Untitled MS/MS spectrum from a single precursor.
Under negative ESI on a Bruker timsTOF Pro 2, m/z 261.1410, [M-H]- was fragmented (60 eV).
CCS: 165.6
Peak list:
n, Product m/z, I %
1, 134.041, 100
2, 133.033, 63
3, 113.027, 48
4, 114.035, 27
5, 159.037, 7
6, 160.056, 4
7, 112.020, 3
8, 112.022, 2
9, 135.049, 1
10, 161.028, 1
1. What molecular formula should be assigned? C15H19FN2O
2. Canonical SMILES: CC(NC(=O)c1c[nH]c2cc(F)ccc12)C(C)(C)C
